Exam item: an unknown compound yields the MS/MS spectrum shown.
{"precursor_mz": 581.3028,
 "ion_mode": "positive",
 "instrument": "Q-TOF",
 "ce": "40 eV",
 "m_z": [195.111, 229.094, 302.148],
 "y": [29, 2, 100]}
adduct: [2M+Na]+
neutral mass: 279.1583
formula: C14H21N3O3
smiles: N(C)C(=O)CC1(O)CCCN(C(=O)c2[nH]ccc2C)C1
